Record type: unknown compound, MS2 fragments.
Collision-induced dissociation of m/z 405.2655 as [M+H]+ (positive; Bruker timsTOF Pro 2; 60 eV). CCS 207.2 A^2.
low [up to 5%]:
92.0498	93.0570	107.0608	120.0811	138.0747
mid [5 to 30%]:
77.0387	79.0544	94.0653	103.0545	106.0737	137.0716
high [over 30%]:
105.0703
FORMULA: C25H32N4O
SMILES: Cc1ccccc1CN(Cc1cccnc1)C(=O)c1cc(C(C)C)n(C(C)(C)C)n1
NAME: 1-tert-butyl-N-[(2-methylphenyl)methyl]-5-(propan-2-yl)-N-[(pyridin-3-yl)methyl]-1H-pyrazole-3-carboxamide
